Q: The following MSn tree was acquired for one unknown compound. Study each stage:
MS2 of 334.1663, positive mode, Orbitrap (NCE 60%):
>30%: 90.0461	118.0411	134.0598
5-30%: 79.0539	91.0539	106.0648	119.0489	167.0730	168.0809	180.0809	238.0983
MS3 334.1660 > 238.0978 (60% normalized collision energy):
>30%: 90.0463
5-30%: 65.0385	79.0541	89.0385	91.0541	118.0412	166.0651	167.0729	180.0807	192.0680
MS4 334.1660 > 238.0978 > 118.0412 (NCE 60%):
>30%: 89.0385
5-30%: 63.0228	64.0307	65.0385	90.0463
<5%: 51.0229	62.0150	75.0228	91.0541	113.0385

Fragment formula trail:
C19H20N5O+ -(C5H8N2)-> C14H12N3O+ -(C6H6N3)-> C8H6O+
adduct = [M+H]+
formula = C19H19N5O
smiles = Cc1cc(C)n(Cc2cccc(C(=O)NN=Cc3cccnc3)c2)n1
